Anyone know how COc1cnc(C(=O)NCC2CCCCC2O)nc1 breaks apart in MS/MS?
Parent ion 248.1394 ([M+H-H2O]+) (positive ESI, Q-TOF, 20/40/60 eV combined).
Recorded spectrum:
+++, 30-100% | 109.0404 [C5H5N2O+],137.0353 [C6H5N2O2+],154.0620 [C6H8N3O2+],248.1395 [C13H18N3O2+]
++, 5-30% | 82.0290 [C4H4NO+],95.0863 [C7H11+],166.0614 [C7H8N3O2+]
+, 0-5% | 67.0544 [C5H7+],93.0702 [C7H9+]
CCS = 153.6
